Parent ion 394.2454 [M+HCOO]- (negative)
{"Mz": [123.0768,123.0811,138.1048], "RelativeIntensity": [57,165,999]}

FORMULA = C18H31N5O2
FRAGMENTS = 138.1048 C7H12N3-; 123.0811 C8H11O-
SMILES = CCCc1cc(NC(=O)NC2CCN(CC3CCOC3)CC2)n(C)n1
INSTRUMENT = Bruker timsTOF Pro 2
COLLISION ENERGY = 40 eV
CCS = 211.9
